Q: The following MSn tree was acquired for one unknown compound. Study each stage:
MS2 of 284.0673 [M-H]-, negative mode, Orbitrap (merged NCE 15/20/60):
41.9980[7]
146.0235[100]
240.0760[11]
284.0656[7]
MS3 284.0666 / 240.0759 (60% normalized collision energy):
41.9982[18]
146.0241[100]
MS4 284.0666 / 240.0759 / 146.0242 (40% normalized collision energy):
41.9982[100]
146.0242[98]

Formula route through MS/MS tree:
C14H10N3O4-, minus CO2 gives C13H10N3O2-, minus C5H6N2 gives C8H4NO2-
Formula	C14H11N3O4
Smiles	O=C(O)C(Cc1cnc[nH]1)N1C(=O)c2ccccc2C1=O
Name	phathalic-anhydride L-histidine
